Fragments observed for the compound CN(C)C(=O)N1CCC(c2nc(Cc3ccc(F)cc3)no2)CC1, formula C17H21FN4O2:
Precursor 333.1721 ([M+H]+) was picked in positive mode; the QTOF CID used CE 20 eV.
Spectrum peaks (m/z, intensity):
[72.0439, 0.07] [C3H6NO+] [109.0450, 0.09] [C7H6F+] [112.0758, 0.05] [C6H10NO+] [177.0459, 0.03] [C9H6FN2O+] [288.1146, 1.00] [C15H15FN3O2+] [333.1729, 0.25] [C17H22FN4O2+]
CCS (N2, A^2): 172.2
